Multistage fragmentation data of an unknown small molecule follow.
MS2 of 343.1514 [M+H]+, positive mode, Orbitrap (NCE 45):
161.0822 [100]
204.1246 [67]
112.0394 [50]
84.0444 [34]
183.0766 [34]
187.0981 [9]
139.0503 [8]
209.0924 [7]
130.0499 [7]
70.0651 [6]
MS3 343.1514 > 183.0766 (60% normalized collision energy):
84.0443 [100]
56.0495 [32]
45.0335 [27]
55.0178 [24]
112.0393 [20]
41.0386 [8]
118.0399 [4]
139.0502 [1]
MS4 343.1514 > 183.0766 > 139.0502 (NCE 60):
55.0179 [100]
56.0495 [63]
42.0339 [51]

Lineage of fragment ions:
C16H19N6O3+ -(C8H8N4)-> C8H11N2O3+ -(C2H4O)-> C6H7N2O2+
{"formula": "C16H18N6O3", "smiles": "O=C(CN1C(=O)CCC1=O)N1CCN(c2ncnc3[nH]ccc23)CC1"}
